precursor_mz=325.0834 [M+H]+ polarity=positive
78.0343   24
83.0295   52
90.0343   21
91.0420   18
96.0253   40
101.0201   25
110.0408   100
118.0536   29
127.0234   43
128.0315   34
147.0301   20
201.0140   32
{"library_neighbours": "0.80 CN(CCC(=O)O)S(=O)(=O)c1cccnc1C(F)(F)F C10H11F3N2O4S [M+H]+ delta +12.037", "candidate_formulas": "C15H17FN2OS2 (-1.6 ppm), C12H15F3N2O3S (+1.8 ppm), C17H21ClS2 (-3.7 ppm), C7H18F2N4O4S2 (+7.3 ppm); 86 CHNOPSFCl formulas within 10 ppm", "formula": "C12H15F3N2O3S", "fragments": "78.0343 C5H4N+", "smiles": "CN(CC1(O)CCC1)S(=O)(=O)c1cccnc1C(F)(F)F", "name": "N-[(1-hydroxycyclobutyl)methyl]-N-methyl-2-(trifluoromethyl)pyridine-3-sulfonamide", "instrument": "Bruker timsTOF Pro 2", "collision_energy": "60 eV", "ccs": "162.3"}
